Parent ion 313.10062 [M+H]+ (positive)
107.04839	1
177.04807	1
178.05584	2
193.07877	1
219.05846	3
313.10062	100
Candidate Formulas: C17H16N2O2S (+0.3 ppm), C13H19ClF2O4 (-2.1 ppm), C15H18FO4P (+2.1 ppm), C14H14F2N2O4 (+3.8 ppm), C15H21O3PS (-5.0 ppm); 29 CHNOPSFCl formulas within 5 ppm
Formula: C17H16N2O2S
Smiles: Cc1cc2nc(SCC(=O)c3ccc(O)cc3)[nH]c2cc1C
Instrument: Orbitrap ID-X
Collision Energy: 20% (normalized)
